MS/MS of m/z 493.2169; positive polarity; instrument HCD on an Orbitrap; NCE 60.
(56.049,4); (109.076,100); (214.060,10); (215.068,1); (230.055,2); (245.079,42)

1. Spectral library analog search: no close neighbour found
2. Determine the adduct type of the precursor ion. [M+H]+
3. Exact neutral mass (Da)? 492.2097
4. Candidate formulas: C23H27F3N6O3 (-0.1 ppm), C25H33FN2O5S (+0.4 ppm), C18H39ClFN4O4PS (-1.2 ppm), C26H35ClFN2O2P (-2.5 ppm), C31H28F4O (+4.1 ppm); 138 CHNOPSFCl formulas within 5 ppm
5. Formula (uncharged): C23H27F3N6O3
6. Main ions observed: 245.079 C12H12F3O2+, 109.076 C6H9N2+, 56.049 C3H6N+
7. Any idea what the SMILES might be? COc1ccc(C2CC(C(F)(F)F)n3ncc(C(=O)N(C)Cc4cnn(C)c4C)c3N2)cc1OC
